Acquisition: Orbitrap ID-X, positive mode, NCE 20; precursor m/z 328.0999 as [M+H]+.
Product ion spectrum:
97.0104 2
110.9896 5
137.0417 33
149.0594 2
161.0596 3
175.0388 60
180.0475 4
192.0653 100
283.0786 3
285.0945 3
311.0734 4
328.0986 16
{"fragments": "311.0734 C18H15O3S+, 192.0653 C10H10NO3+, 180.0475 C9H10NOS+, 175.0388 C10H7O3+, 137.0417 C8H9S+", "neutral_losses": "H3N (ammonia) to 311.0734", "formula": "C18H17NO3S", "groups": "amide; methoxy; benzene ring; furan; thiophene", "smiles": "COc1cccc2cc(C(=O)NCC3(c4ccsc4)CC3)oc12"}
